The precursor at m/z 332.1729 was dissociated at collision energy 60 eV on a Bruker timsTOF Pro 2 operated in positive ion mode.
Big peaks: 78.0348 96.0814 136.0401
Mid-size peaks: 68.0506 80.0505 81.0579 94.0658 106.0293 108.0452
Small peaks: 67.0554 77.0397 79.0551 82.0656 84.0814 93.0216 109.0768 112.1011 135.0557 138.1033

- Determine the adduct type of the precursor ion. [M+H]+
- Empirical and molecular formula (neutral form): C16H21N5O3
- Please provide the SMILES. C1CCN(Cc2noc(C)n2)CC1NC(=O)c1cccnc1OC
